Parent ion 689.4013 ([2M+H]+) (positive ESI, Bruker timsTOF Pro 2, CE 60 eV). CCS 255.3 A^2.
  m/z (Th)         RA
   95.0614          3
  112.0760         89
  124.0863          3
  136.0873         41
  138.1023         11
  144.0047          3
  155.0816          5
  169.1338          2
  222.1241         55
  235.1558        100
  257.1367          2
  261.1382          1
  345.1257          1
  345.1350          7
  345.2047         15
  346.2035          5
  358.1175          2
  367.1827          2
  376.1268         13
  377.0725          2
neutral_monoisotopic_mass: 344.1961
Anyone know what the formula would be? C17H24N6O2
Deduce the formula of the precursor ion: C34H49N12O4+
Detected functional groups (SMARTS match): tertiary amine, morpholine
Compound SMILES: CC1OCCN(Cc2nnc(C3CC3)n2C)C1c1nc(C2CC2)no1
